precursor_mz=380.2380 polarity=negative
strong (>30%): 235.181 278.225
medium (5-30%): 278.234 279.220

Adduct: [M-H]-
Formula: C20H35N3O2S
Precursor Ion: C20H34N3O2S-
Smiles: CC(=O)NC1(C(=O)NCC2(N3CCSCC3)CCCCC2)CCCCC1
Instrument: Bruker timsTOF Pro 2
Collision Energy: 60 eV
Ccs: 196.5
